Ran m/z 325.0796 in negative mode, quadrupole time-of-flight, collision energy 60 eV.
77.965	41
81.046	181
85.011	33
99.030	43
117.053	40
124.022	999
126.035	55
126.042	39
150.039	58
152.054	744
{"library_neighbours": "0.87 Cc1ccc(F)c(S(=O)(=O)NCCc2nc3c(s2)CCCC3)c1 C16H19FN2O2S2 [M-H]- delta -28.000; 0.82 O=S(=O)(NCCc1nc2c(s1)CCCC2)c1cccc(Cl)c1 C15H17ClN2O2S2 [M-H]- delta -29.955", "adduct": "[M-H]-", "neutral_mass": "326.0871", "formula": "C13H18N4O2S2", "precursor_ion": "C13H17N4O2S2-", "fragments": "152.054 C8H10NS-, 150.039 C8H8NS-, 124.022 C6H6NS-, 81.046 C4H5N2-, 77.965 NO2S-", "smiles": "c1(CCNS(=O)(=O)c2cnn(C)c2)nc2c(s1)CCCC2"}
